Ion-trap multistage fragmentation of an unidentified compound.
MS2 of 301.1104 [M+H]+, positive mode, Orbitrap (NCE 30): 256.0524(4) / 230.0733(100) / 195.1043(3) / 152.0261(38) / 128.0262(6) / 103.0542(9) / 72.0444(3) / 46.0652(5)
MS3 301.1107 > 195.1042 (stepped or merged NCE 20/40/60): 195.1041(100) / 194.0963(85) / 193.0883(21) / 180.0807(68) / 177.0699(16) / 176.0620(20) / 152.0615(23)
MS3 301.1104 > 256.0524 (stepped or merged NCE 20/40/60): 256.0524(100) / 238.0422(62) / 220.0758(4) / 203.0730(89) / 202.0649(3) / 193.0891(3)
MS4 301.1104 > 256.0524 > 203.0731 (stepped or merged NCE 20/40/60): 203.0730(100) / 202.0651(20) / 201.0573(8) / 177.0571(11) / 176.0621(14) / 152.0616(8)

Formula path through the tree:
C17H18ClN2O+ -(C3H5ClNO)-> C14H13N+
C17H18ClN2O+ -(C2H7N)-> C15H11ClNO+
1. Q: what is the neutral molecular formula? C17H17ClN2O
2. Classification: Organoheterocyclic compounds > Benzoxazines
3. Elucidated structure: CCN=C1Nc2ccc(Cl)cc2C(C)(c2ccccc2)O1
